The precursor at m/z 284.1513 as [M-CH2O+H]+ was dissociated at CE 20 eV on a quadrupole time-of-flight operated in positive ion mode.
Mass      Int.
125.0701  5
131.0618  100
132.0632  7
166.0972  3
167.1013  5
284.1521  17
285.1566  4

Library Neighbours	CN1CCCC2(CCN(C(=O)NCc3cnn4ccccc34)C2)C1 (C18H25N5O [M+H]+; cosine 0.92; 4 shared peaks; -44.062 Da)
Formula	C16H19N5O2
Fragments	166.0972 C8H12N3O+, 131.0618 C8H7N2+, 125.0701 C6H9N2O+
Smiles	COC1CC(c2nc(C)no2)N(Cc2cnc3ccccn23)C1
